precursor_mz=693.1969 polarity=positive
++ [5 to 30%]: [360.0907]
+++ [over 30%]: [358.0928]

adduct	[2M+Na]+
formula	C16H18ClN3O3
fragments	358.0928 C16H18ClN3NaO3+
instrument	Bruker timsTOF Pro 2
collision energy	40 eV
ccs	257.5
